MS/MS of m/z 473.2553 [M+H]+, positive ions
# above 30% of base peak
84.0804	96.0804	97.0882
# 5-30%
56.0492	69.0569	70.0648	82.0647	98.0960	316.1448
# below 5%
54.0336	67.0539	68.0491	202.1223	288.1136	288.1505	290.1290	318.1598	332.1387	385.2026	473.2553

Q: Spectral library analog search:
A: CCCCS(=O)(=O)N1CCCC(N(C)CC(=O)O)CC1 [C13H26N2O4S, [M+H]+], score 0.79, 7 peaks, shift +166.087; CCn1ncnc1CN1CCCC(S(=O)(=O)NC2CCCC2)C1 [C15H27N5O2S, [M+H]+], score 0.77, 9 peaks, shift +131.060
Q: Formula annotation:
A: C28H32N4O3
Q: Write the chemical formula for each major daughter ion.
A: 98.0960 C6H12N+, 97.0882 C6H11N+, 96.0804 C6H10N+, 84.0804 C5H10N+, 82.0647 C5H8N+, 70.0648 C4H8N+, 69.0569 C4H7N+, 56.0492 C3H6N+
Q: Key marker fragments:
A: 70.0648 = pyrrolinium (proline/pyrrolidine immonium)
Q: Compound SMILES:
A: C(CN1CCCC1)Oc1ccc2cc1COCC=CCOCc1cccc(c1)-c1ccnc(n1)N2
Q: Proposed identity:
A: Pacritinib
Q: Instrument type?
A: Orbitrap ID-X
Q: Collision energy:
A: 45% (normalized)
